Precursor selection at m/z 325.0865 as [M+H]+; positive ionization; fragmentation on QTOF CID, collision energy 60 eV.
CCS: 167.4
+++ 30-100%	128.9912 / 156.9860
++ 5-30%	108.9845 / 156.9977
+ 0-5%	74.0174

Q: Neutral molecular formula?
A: C14H14ClFN4O2
Q: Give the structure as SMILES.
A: O=C(c1ccc(F)cc1Cl)N1CCC(n2cn[nH]c2=O)CC1
Q: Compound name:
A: 4-[1-(2-chloro-4-fluorobenzoyl)piperidin-4-yl]-4,5-dihydro-1H-1,2,4-triazol-5-one
